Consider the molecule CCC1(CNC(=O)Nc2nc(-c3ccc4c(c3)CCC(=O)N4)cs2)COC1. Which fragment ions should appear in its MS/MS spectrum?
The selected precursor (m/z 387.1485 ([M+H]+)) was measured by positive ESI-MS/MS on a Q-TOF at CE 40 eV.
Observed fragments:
272.0493 <999>
246.0699 <305>
230.0388 <71>
274.0461 <55>
116.1071 <53>
204.0509 <44>
248.0683 <22>
258.0694 <20>
CCS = 204.3
